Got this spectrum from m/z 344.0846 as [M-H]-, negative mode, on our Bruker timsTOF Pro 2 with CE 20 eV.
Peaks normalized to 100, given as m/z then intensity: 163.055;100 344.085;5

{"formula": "C14H20ClN3O3S", "precursor_ion": "C14H19ClN3O3S-", "fragments": "163.055 C5H11N2O2S-", "smiles": "NS(=O)(=O)C1CCCN(C(=O)NCCc2cccc(Cl)c2)C1"}
